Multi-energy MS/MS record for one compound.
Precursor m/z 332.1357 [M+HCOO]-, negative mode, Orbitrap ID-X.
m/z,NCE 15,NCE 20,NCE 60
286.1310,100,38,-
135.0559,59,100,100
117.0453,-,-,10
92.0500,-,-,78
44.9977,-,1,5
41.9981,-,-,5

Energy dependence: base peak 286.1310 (C14H16N5O2-) at low CE -> 135.0559 (C7H7N2O-) at high CE.
{"fragments": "286.1310 C14H16N5O2-, 135.0559 C7H7N2O-, 92.0500 C6H6N-", "formula": "C14H17N5O2", "smiles": "Cc1cc(CNC(=O)Nc2ccc(C(N)=O)cc2)n(C)n1"}
